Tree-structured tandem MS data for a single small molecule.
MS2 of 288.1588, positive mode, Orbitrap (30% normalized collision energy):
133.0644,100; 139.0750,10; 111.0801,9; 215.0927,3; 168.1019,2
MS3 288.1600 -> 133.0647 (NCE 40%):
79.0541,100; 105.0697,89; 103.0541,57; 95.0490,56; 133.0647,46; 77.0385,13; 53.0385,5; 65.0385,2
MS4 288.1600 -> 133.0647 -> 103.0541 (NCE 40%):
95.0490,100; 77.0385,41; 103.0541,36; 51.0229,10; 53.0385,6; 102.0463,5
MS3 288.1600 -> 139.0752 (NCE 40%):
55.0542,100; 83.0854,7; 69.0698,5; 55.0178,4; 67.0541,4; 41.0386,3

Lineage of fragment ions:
C17H22NO3+ -(C8H13NO2)-> C9H9O+ -(CH2O)-> C8H7+
C17H22NO3+ -(C9H11NO)-> C8H11O2+
The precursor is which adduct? [M+H]+
Composition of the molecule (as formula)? C17H21NO3
Deduced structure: O=C(NCc1cccc2c1OCC2)C12CCCC1OCC2
